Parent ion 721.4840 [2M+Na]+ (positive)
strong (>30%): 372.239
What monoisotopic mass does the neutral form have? 349.2478. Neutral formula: C18H31N5O2. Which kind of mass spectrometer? Bruker timsTOF Pro 2. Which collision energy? 40 eV. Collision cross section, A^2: 264.9.
